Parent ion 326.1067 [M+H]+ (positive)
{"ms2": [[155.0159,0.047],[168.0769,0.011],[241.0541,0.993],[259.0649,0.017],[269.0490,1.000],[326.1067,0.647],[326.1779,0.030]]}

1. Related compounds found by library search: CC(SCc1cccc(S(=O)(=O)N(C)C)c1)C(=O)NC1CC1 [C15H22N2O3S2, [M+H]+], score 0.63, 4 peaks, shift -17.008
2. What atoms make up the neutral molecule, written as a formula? C16H15N5OS
3. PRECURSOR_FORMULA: C16H16N5OS+
4. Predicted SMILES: O=C(CNc1nc(-c2ccccn2)nc2sccc12)NC1CC1
5. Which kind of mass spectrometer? Orbitrap ID-X
6. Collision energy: NCE 20
